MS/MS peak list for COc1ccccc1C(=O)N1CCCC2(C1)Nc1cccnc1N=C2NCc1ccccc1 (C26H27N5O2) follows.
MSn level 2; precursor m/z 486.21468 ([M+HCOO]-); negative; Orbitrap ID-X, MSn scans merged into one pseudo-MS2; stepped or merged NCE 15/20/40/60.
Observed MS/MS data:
**s (above 30% of base peak)** 440.20903; 333.13549; 136.04043; 118.04117
**m (5-30%)** 335.15113; 301.10932; 213.11452; 198.09101; 186.10361; 172.08805; 118.03011; 41.99839
